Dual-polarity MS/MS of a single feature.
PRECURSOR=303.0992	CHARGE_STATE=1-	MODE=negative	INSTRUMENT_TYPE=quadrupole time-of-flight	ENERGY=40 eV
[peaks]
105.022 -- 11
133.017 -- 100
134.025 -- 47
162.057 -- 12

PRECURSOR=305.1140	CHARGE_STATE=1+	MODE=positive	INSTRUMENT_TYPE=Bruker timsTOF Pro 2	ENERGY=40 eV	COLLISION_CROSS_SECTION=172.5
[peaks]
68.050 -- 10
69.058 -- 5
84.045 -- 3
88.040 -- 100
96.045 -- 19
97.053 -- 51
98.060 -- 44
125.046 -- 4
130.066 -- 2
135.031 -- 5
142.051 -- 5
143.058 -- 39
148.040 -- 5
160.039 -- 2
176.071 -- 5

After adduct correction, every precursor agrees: 304.1065 from 303.0992 as [M-H]-, 304.1067 from 305.1140 as [M+H]+.
Question: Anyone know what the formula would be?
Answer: C15H16N2O5
Question: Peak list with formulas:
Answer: from the [M-H]- precursor, 162.057 C9H8NO2-, 134.025 C7H4NO2-, 133.017 C7H3NO2-, 105.022 C6H3NO-
Question: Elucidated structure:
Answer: C(=O)(O)CN1CCC(Oc2ccc(C#N)cc2OCC)C1=O
